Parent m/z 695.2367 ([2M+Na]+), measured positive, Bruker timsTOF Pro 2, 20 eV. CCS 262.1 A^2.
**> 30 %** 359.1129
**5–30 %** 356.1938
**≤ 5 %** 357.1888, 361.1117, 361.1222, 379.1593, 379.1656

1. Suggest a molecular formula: C18H16N4O3
2. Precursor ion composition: C36H32N8NaO6+
